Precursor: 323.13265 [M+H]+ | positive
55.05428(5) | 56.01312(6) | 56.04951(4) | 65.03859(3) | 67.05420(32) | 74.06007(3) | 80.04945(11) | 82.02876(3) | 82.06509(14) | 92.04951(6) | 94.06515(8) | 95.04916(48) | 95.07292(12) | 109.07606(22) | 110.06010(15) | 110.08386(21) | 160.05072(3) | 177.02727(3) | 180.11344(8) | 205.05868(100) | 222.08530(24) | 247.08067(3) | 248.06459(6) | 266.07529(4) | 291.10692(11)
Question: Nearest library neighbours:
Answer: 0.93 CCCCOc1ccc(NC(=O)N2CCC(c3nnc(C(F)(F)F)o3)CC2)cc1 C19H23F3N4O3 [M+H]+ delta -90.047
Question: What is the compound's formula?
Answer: C12H17F3N4O3
Question: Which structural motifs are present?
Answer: methoxy; urea; piperidine; trifluoromethyl
Question: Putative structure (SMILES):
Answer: c1(C(F)(F)F)nnc(C2CCN(C(=O)NCCOC)CC2)o1
Question: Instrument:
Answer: Orbitrap ID-X
Question: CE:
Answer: NCE 60%
